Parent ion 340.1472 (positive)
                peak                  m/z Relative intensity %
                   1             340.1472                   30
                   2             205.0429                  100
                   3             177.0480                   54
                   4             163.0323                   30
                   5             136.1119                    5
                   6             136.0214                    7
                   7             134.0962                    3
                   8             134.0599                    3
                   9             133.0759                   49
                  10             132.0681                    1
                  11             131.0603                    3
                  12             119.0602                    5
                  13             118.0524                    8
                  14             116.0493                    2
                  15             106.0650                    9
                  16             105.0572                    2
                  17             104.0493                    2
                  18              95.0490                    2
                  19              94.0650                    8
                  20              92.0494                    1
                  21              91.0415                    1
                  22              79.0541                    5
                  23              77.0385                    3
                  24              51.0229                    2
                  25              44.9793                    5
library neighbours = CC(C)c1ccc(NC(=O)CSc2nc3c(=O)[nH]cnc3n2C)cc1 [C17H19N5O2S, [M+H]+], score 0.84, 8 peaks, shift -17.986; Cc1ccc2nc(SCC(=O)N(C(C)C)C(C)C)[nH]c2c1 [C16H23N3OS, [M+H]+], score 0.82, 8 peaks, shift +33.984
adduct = [M+H]+
formula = C19H21N3OS
precursor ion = C19H22N3OS+
fragments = 205.0429 C10H9N2OS+, 177.0480 C9H9N2S+, 163.0323 C8H7N2S+, 136.0214 C7H6NS+, 133.0759 C8H9N2+, 118.0524 C7H6N2+, 106.0650 C7H8N+, 94.0650 C6H8N+
smiles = Cc1cccc2[nH]c(SCC(=O)N(c3ccccc3)C(C)C)nc12
instrument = Orbitrap ID-X, MSn scans merged into one pseudo-MS2
collision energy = stepped or merged NCE 20/30/40/60
